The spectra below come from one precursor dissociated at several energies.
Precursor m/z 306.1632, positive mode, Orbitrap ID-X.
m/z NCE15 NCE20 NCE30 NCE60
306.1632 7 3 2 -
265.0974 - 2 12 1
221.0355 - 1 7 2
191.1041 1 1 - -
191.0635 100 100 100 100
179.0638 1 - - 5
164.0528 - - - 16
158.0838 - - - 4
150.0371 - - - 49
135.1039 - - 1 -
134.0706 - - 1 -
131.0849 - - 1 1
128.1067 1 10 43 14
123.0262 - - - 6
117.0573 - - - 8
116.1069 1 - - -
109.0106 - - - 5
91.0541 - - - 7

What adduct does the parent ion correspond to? [M+H]+. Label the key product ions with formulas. 191.0635 C10H11N2S+, 128.1067 C7H14NO+. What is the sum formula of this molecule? C16H23N3OS. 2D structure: Cc1nc(C)c2c(C)c(CNCC3CCCCO3)sc2n1.
